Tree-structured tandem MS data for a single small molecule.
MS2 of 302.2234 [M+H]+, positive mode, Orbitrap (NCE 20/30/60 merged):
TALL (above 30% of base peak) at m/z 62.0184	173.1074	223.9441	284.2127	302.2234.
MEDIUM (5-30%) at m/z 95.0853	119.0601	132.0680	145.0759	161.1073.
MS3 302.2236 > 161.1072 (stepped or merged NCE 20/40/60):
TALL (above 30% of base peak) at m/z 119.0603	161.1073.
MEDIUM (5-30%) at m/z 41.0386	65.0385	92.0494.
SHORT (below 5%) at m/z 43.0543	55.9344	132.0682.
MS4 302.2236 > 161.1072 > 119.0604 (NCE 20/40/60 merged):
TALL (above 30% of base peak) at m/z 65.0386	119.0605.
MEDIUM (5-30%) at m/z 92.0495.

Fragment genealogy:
C18H28N3O+ -(C8H15NO)-> C10H13N2+ -(C3H6)-> C7H7N2+
Elemental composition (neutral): C18H27N3O. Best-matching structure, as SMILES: CCCn1c(CNCC2(O)CCCCC2)nc2ccccc21.
